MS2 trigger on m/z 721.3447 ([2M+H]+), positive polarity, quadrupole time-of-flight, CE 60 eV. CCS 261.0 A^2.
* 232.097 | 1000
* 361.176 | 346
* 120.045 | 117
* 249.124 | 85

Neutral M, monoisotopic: 360.1685. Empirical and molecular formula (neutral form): C19H24N2O5. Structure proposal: O=C(O)C1CCN(C(=O)c2ccc(NC(=O)C3CCCOC3)cc2)CC1.
